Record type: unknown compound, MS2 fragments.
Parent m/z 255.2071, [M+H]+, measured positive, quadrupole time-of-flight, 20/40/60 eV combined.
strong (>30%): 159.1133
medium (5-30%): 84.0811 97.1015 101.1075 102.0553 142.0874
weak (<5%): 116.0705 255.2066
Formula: C14H26N2O2
Groups: amide; secondary amine; piperazine
Smiles: CC1CCCC(OCC(=O)N2CCNCC2C)C1
